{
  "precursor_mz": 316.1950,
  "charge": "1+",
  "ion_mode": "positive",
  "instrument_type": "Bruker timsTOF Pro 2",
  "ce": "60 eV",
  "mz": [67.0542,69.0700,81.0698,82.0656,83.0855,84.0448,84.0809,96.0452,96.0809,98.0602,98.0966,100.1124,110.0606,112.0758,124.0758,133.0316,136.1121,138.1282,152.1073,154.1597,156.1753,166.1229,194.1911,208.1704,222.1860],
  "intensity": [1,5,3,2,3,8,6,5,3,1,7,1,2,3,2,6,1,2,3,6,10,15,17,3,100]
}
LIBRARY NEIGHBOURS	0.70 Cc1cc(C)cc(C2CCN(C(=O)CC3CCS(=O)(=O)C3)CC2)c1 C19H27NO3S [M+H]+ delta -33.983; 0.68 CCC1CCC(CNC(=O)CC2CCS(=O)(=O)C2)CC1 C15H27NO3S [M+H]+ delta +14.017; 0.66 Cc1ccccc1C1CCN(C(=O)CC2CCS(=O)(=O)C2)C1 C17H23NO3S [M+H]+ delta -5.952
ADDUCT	[M+H]+
FORMULA	C16H29NO3S
PRECURSOR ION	C16H30NO3S+
SMILES	CC(C)(C)C1CCCN(C(=O)CC2CCS(=O)(=O)C2)CC1
